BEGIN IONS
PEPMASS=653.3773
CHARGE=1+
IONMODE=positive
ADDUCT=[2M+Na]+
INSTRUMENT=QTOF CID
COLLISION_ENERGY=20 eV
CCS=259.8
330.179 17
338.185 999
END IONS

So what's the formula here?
C18H25N3O2
Formula, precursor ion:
C36H50N6NaO4+
